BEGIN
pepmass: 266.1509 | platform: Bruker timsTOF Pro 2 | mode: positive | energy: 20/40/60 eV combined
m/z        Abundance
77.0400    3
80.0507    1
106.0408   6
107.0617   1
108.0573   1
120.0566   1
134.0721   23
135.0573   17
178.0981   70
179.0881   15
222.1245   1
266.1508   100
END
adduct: [M+H]+
formula: C13H19N3O3
fragments: 178.0981 C9H12N3O+, 135.0573 C7H7N2O+, 134.0721 C7H8N3+, 106.0408 C5H4N3+
smiles: CC1Cc2c(C(=O)NC3(C)COC3)n[nH]c2C(C)O1
name: rac-(5R,7S)-5,7-dimethyl-N-(3-methyloxetan-3-yl)-1H,4H,5H,7H-pyrano[3,4-c]pyrazole-3-carboxamide
